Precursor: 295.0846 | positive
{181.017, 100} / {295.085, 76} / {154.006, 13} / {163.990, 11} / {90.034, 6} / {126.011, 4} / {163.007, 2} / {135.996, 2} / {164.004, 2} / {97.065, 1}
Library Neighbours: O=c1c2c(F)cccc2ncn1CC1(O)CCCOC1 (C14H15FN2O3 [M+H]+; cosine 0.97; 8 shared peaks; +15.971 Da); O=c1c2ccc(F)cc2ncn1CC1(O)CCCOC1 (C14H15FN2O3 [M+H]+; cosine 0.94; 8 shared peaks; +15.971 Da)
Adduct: [M+H]+
Formula: C14H15ClN2O3
Groups: alcohol, benzene ring, pyrimidine, aryl chloride
Smiles: O=c1c2c(Cl)cccc2ncn1CC1(O)CCCOC1
Instrument: Bruker timsTOF Pro 2
Collision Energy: 20/40/60 eV combined
Ccs: 163.2
